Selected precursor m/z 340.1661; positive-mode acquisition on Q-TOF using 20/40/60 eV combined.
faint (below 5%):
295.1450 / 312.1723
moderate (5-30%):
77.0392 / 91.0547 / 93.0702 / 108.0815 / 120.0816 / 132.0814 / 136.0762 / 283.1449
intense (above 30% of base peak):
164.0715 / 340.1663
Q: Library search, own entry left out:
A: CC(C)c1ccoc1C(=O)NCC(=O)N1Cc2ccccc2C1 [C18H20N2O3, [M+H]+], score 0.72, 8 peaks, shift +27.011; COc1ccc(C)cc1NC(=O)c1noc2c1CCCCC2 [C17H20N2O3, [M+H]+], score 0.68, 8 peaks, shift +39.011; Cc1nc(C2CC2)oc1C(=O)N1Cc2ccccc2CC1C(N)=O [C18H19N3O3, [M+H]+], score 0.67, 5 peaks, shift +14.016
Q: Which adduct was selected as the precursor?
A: [M+H]+
Q: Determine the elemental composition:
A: C19H21N3O3
Q: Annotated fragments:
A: 283.1449 C17H19N2O2+; 164.0715 C9H10NO2+; 136.0762 C8H10NO+
Q: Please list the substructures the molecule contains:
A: amide; lactam; benzene ring; pyridine; piperazine
Q: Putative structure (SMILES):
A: CC(C)c1cc(C(=O)N2CCN(c3ccccc3)C(=O)C2)cc(O)n1
